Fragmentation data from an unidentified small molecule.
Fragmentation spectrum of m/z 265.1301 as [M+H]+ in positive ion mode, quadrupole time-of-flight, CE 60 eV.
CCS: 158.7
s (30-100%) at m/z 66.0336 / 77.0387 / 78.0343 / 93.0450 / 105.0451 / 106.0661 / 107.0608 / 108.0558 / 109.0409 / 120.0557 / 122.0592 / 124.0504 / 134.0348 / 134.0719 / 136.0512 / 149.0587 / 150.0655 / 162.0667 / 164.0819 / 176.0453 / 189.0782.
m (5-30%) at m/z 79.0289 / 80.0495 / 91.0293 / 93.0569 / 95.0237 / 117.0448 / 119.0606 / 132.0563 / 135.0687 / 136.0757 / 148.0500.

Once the [M+H]+ adduct is accounted for, M = 265.1301 - 1.0073 = 264.1228 Da.
12 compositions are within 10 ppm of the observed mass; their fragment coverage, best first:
C12H16N4O3 +2.2 ppm, 97%
C10H13FN8 -7.2 ppm, 94%
C12H16F4N2 -8.1 ppm, 58%
C10H21N2O4P -4.1 ppm, 41%
C10H18F2N4S +3.0 ppm, 34%
The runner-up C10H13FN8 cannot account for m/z 176.0453, which C12H16N4O3 explains as C8H6N3O2+.
Going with C12H16N4O3 here - most fragments fit it, +2.2 ppm off, RDBE 7.
Product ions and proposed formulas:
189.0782 C9H9N4O+, loss of C3H8O2
134.0719 C7H8N3+, loss of C5H9NO3
134.0348 C6H4N3O+, loss of C6H13NO2
124.0504 C5H6N3O+, loss of C7H11NO2
120.0557 C6H6N3+, loss of C6H11NO3
108.0558 C5H6N3+, loss of C7H11NO3
93.0450 C5H5N2+, loss of C7H12N2O3
Hit: (2R,3S)-2-methyl-3-(3-methyl-1,2,4-oxadiazol-5-yl)-4-[(1,2-oxazol-3-yl)methyl]morpholine, C12H16N4O3, Cc1noc(C2C(C)OCCN2Cc2ccon2)n1
